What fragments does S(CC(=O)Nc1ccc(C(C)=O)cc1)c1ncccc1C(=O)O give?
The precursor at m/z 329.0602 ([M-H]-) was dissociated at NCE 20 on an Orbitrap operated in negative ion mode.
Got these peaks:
Intense [30-100%]: m/z 285.0693 [C15H13N2O2S-] / 150.0011 [C7H4NOS-] / 151.0215 [C8H7OS-] / 211.0867 / 165.0371
Moderate [5-30%]: m/z 191.0163 [C10H7O2S-] / 134.0605 [C8H8NO-] / 255.0766
Faint [0-5%]: m/z 163.0215 / 110.0065 [C5H4NS-] / 124.0219 [C6H6NS-]
